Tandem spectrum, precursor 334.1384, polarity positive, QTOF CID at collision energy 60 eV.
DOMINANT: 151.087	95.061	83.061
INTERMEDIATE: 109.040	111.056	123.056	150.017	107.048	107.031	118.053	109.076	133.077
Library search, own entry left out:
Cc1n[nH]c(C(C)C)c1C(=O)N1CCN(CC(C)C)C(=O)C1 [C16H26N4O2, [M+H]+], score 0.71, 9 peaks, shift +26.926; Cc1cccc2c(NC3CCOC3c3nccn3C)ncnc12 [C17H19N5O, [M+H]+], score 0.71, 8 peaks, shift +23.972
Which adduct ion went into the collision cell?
[M+H]+
Formula:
C14H18F3N3O3
Which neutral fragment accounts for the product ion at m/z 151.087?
C6H8F3NO2
Structure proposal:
COC1(C(F)(F)F)CN(C(=O)C2CCOC2c2ccnn2C)C1
